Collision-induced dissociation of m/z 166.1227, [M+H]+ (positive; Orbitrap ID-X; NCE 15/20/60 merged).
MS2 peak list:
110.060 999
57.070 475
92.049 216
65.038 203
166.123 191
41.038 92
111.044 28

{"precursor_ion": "C10H16NO+", "neutral_losses": "C4H8 (butene) to 110.060", "formula": "C10H15NO", "name": "2-(2-methylpropoxy)aniline", "smiles": "CC(C)COc1ccccc1N"}
